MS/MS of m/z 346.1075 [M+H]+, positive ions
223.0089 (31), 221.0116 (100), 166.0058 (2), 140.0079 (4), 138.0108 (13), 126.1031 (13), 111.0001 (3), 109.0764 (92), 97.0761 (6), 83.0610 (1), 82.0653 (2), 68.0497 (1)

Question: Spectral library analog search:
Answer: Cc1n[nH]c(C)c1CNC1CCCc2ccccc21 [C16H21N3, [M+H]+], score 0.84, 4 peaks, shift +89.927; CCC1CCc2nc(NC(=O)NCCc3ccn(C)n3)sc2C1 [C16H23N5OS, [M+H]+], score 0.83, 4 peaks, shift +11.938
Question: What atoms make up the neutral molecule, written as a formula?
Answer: C16H16ClN5O2
Question: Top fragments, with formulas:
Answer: 221.0116 C10H6ClN2O2+; 126.1031 C6H12N3+; 109.0764 C6H9N2+; 97.0761 C5H9N2+
Question: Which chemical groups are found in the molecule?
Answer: amide, benzene ring, pyrazole, aryl chloride
Question: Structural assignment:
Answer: Cn1nccc1CCNC(=O)c1nn(-c2ccc(Cl)cc2)cc1O
Question: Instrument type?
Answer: Bruker timsTOF Pro 2
Question: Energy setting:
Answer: 40 eV
Question: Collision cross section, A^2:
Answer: 187.7
